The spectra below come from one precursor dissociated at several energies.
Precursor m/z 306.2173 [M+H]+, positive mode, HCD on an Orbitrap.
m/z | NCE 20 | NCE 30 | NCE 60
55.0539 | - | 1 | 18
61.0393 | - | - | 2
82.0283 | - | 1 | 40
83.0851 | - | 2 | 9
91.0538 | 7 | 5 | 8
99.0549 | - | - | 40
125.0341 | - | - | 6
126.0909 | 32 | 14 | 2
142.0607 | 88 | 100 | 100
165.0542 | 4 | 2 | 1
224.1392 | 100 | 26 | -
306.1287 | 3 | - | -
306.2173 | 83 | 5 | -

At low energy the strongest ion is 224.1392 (C11H18N3O2+), but at high energy 142.0607 (C5H8N3O2+) outgrows it.
1. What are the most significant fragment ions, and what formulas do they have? 224.1392 C11H18N3O2+; 142.0607 C5H8N3O2+; 55.0539 C4H7+
2. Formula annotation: C17H27N3O2
3. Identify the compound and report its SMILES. CNc1cc(=O)n(C2CCCCC2)c(=O)n1C1CCCCC1
